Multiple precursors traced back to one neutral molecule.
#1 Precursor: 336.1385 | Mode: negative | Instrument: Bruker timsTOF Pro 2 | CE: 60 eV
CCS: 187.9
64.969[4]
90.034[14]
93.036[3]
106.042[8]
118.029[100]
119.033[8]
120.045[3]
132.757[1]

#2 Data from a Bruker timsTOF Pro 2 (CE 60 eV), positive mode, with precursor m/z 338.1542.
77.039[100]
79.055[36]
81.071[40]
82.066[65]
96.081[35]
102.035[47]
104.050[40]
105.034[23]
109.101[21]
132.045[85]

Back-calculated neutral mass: 337.1458 from 336.1385 as [M-H]-; 337.1469 from 338.1542 as [M+H]+.
1. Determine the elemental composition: C16H23N3O3S
2. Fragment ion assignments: from the [M+H]+ precursor, 132.045 C8H6NO+; 104.050 C7H6N+; 102.035 C7H4N+; 82.066 C5H8N+; 77.039 C6H5+
3. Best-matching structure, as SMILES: NC1(CNS(=O)(=O)Cc2noc3ccccc23)CCCCCC1
